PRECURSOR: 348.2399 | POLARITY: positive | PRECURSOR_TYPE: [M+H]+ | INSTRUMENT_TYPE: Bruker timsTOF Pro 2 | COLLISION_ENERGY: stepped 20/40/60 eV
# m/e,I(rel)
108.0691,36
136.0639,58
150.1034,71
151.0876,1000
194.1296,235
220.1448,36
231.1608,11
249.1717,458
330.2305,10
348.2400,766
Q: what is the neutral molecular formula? C18H29N5O2
Substructures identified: amide; tertiary amine; piperazine; pyrrolidine; pyrazole
What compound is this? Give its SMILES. CC(C)c1cc(C(=O)N2CCN(CC(=O)N3CCCC3)CC2)nn1C
